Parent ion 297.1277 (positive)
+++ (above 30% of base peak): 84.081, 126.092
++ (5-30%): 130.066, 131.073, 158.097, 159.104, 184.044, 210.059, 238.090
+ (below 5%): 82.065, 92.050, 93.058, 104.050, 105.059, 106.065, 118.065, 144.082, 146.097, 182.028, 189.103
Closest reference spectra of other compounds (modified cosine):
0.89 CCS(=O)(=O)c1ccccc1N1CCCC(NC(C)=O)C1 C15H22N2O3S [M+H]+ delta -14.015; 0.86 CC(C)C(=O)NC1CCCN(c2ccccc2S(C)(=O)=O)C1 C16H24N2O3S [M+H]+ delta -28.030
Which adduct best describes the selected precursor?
[M+H]+
Formula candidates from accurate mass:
C14H17F5O (+1.6 ppm), C14H20N2O3S (+3.2 ppm), C8H21N6O2PS (+6.7 ppm), C16H21ClO3 (+8.4 ppm); 33 CHNOPSFCl formulas within 10 ppm
Empirical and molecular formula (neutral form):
C14H20N2O3S
Any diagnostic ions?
84.081 = tetrahydropyridinium (piperidine type)
Identify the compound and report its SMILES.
CC(=O)NC1CCCN(c2ccccc2S(C)(=O)=O)C1
Which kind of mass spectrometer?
Bruker timsTOF Pro 2
Which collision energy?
40 eV
CCS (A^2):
161.2
